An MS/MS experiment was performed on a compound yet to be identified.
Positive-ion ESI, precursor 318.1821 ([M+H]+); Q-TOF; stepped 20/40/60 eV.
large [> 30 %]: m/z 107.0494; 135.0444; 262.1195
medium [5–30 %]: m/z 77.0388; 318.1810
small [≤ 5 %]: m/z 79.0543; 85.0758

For [M+H]+ the neutral molecule weighs 318.1821 - 1.0073 = 317.1748.
We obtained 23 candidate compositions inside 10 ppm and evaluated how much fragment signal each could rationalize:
C10H23N9OS +0.6 ppm, 100%
C17H23N3O3 +2.8 ppm, 100%
C12H24ClN7O +5.5 ppm, 100%
C11H24N7O2P +6.0 ppm, 100%
Candidate C17H23N3O3 preferred (+2.8 ppm, RDBE 8); candidates such as C10H23N9OS achieve the same coverage only with more heteroatom kinds.
MS2 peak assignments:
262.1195 C13H16N3O3+, loss of butene (C4H8)
135.0444 C8H7O2+, loss of C9H17N3O
107.0494 C7H7O+, loss of C10H17N3O2
79.0543 C6H7+, loss of C11H17N3O3
77.0388 C6H5+, loss of C11H19N3O3; phenyl
The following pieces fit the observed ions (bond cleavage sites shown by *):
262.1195 *OC(=O)c1ccc(CNc2nnc(CCC)o2)cc1
135.0444 *Cc1ccc(C(=O)O*)cc1
107.0494 *C(=O)c1ccc(*)cc1
79.0543 *c1ccc(*)cc1
Best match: CCCc1nnc(NCc2ccc(C(=O)OC(C)(C)C)cc2)o1 [C17H23N3O3]
